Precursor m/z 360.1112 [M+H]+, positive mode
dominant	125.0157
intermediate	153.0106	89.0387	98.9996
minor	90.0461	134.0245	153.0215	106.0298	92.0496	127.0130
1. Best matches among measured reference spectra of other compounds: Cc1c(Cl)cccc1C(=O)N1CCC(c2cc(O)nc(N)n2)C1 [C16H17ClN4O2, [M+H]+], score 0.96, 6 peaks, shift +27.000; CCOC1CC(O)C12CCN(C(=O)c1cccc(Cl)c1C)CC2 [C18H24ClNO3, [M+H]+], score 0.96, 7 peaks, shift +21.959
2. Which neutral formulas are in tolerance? C18H18ClN3O3 (+0.7 ppm), C14H16F3N5OS (+3.2 ppm), C19H21NO2S2 (+7.1 ppm); 90 CHNOPSFCl formulas within 10 ppm
3. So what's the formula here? C18H18ClN3O3
4. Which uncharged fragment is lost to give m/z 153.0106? C10H13N3O2
5. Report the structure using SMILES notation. CNC(=O)c1ncoc1C1C2CC1N(C(=O)c1cc(Cl)ccc1C)C2
6. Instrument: Bruker timsTOF Pro 2
7. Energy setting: 60 eV
8. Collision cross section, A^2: 175.2
